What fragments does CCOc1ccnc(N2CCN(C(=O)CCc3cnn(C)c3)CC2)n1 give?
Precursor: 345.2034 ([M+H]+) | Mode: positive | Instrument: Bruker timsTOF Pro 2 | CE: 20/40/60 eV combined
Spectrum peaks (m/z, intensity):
strong (>30%): 95.0607 [C5H7N2+] 138.0666 [C6H8N3O+] 209.1402 [C10H17N4O+] 345.2043 [C17H25N6O2+]
medium (5-30%): 164.0822 [C8H10N3O+] 166.0982 [C8H12N3O+] 181.1087 [C8H13N4O+]
weak (<5%): 95.0244 [C4H3N2O+] 96.0447 [C5H6NO+] 110.0727 [C5H8N3+] 112.0509 136.0510 [C6H6N3O+] 140.0801 [C6H10N3O+]
Collision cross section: 177.3
